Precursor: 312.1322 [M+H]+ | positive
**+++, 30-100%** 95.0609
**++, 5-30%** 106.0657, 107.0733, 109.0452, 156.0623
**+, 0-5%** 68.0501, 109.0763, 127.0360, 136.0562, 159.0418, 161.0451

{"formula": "C15H16F3N3O", "fragments": "156.0623 C8H8F2N+, 107.0733 C7H9N+, 106.0657 C7H8N+, 95.0609 C5H7N2+", "smiles": "Cc1cc(NC(=O)CCc2cnn(C)c2)ccc1C(F)(F)F", "name": "3-(1-methyl-1H-pyrazol-4-yl)-N-[3-methyl-4-(trifluoromethyl)phenyl]propanamide", "instrument": "Bruker timsTOF Pro 2", "collision_energy": "60 eV", "ccs": "181.0"}
